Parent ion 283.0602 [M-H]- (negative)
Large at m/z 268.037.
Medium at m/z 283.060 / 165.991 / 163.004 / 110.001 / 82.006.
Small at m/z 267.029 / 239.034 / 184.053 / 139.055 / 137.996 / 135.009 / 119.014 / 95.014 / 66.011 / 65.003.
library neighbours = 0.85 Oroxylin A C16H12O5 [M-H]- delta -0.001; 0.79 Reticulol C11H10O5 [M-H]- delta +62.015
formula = C16H12O5
class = Flavonoids / O-methylated flavonoids
np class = Shikimates and Phenylpropanoids > Flavonoids > Flavones
smiles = c1cccc(-c2cc(=O)c3c(O)cc(O)c(OC)c3o2)c1
name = Wogonin
main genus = Scutellaria
instrument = Orbitrap ID-X, MSn scans merged into one pseudo-MS2
collision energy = merged NCE 20/30/40/60
